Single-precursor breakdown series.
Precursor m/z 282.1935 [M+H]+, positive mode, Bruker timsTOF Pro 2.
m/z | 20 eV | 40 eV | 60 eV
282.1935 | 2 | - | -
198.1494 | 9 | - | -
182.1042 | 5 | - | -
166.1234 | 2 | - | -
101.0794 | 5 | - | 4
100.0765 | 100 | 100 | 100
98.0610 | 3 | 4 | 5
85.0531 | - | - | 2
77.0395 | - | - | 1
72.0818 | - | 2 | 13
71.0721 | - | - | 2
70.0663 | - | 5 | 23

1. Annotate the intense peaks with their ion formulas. 100.0765 C5H10NO+; 72.0818 C4H10N+; 70.0663 C4H8N+
2. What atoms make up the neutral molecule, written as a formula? C13H23N5O2
3. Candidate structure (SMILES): COC1CCCC1C1COCCN1Cc1nnnn1C
